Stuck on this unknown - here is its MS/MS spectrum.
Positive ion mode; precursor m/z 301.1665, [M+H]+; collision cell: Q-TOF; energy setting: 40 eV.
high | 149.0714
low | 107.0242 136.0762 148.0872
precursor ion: C16H21N4O2+
fragments: 149.0714 C8H9N2O+, 107.0242 C5H3N2O+
formula: C16H20N4O2
smiles: O=C(NC(CO)Cc1cccnc1)c1cn2c(n1)CCCC2
